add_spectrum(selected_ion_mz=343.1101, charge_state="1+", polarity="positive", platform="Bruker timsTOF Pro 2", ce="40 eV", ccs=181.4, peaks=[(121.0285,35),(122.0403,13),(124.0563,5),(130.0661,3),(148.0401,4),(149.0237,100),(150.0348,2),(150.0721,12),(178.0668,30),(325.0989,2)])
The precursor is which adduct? [M+H]+
Provide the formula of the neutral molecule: C18H15FN2O4
Report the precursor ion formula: C18H16FN2O4+
Note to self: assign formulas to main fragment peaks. 178.0668 C10H9FNO+, 149.0237 C8H5O3+, 121.0285 C7H5O2+
Give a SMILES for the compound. O=C(O)c1cccc(C(=O)NC2CCN(c3ccccc3F)C2=O)c1
